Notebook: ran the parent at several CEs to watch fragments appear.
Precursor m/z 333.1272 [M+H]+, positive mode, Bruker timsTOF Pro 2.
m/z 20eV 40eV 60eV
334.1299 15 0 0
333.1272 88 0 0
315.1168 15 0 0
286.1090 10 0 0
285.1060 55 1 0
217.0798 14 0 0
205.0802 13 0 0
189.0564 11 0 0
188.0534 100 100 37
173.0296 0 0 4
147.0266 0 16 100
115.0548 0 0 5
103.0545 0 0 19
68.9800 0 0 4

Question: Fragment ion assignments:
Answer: 315.1168 C17H19N2O2S+; 285.1060 C16H17N2OS+; 217.0798 C12H13N2S+; 205.0802 C11H13N2S+; 188.0534 C11H10NS+
Question: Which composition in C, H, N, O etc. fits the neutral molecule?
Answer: C17H20N2O3S
Question: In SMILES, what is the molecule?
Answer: Cc1nc(-c2cccc(CNC(=O)C3(O)CCOCC3)c2)cs1
